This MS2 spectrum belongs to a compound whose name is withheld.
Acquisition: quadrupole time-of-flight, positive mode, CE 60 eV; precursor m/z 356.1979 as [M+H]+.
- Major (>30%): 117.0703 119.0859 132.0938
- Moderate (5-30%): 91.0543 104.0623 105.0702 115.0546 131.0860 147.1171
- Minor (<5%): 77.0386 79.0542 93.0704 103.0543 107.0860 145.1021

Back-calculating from [M+H]+, 356.1979 - 1.0073 yields a neutral mass of 355.1906 Da.
Of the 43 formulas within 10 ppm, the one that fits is C20H25N3O3 (+2.9 ppm, RDBE 10).
Product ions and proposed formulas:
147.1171 C11H15+, loss of C9H11N3O3
132.0938 C10H12+, loss of C10H14N3O3
131.0860 C10H11+, loss of C10H15N3O3
119.0859 C9H11+, loss of C11H15N3O3
117.0703 C9H9+, loss of C11H17N3O3
115.0546 C9H7+, loss of C11H19N3O3
91.0543 C7H7+, loss of C13H19N3O3; benzyl/tropylium
Cleaved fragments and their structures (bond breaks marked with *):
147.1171 *Cc1ccc(C(C)(C)C)cc1
132.0938 *c1ccc(C(C)(C)C)cc1
131.0860 *c1ccc(C(C)(C)C)cc1
91.0543 *Cc1ccc(*)cc1
Result: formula C20H25N3O3, SMILES CC(C)(C)c1ccc(Cn2nc3c(cc2=O)CN(C(=O)OC)CC3)cc1
